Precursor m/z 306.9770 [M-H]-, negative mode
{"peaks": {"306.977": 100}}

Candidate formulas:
C12H11Cl2FO2S (+0.6 ppm), C13H9ClN2OS2 (-0.7 ppm), C11H10Cl2O6 (-3.8 ppm), C10H10ClFN2O2S2 (-4.4 ppm), C8H9ClF3O5P (+4.7 ppm); 40 CHNOPSFCl formulas within 5 ppm
Q: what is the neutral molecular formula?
C13H9ClN2OS2
Which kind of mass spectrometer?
Orbitrap ID-X
CE:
NCE 20
